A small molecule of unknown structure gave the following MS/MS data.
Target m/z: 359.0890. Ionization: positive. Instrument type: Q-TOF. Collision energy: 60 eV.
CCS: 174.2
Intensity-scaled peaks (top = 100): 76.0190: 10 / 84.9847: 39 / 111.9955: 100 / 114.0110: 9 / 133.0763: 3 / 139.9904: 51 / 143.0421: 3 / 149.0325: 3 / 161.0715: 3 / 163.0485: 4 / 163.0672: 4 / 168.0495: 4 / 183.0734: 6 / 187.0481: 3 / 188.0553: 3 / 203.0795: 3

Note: [M+H]+ assumed; M = 359.0890 - 1.0073 = 358.0817 Da.
Entry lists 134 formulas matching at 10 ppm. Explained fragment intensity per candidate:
C10H12ClFN10O2 0.0 ppm, 100%
C15H14ClF3N4O +2.5 ppm, 100%
C10H14N8O5S +2.6 ppm, 100%
Tie-break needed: C15H14ClF3N4O = C10H14N8O5S on fragment coverage. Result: C15H14ClF3N4O (+2.5 ppm, RDBE 9).
Formulas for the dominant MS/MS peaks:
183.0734 C9H9F2N2+, loss of C6H6ClFN2O
168.0495 C8H6F2N2+, loss of C7H9ClFN2O
163.0485 C6H6F3N2+, loss of C9H9ClN2O
139.9904 C6H3ClNO+, loss of C9H12F3N3
114.0110 C5H5ClN+, loss of C10H10F3N3O
Likely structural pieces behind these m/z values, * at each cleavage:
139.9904 *C(=O)c1ccncc1Cl
114.0110 *c1ccncc1Cl
Annotation: O=C(c1ccncc1Cl)N1CCCC(c2ncc(C(F)(F)F)[nH]2)C1, C15H14ClF3N4O
